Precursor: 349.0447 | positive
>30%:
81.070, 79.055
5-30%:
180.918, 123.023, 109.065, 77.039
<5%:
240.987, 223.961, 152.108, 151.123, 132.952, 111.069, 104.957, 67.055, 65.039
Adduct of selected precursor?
[M+H]+
Candidate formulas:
C13H17ClN2O3S2 (+1.5 ppm), C7H13ClF4N2O7 (+7.7 ppm), C15H5FN8S (+9.3 ppm); 141 CHNOPSFCl formulas within 10 ppm
Neutral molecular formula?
C13H17ClN2O3S2
Compound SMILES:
O=S(=O)(NCCNC(=O)C1CC1C1CC1)c1ccc(Cl)s1
What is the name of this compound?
N-[2-(5-chlorothiophene-2-sulfonamido)ethyl]-[1,1'-bi(cyclopropane)]-2-carboxamide
Instrument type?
Bruker timsTOF Pro 2
Which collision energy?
40 eV
Collision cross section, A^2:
180.8
